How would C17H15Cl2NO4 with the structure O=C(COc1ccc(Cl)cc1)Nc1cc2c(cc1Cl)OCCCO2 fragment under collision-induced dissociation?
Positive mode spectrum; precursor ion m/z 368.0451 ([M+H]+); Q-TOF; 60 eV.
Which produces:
30-100% | 77.0388 [C6H5+]; 111.0006 [C6H4Cl+]; 120.0454 [C7H6NO+]; 136.0400 [C7H6NO2+]; 148.0406 [C8H6NO2+]; 149.0478 [C8H7NO2+]; 178.0875 [C10H12NO2+]; 206.0816 [C11H12NO3+]
5-30% | 75.0235 [C6H3+]; 93.0581; 113.0161 [C6H6Cl+]; 121.0529 [C7H7NO+]; 136.0769 [C8H10NO+]; 164.0350 [C8H6NO3+]; 176.0721 [C10H10NO2+]
CCS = 188.2
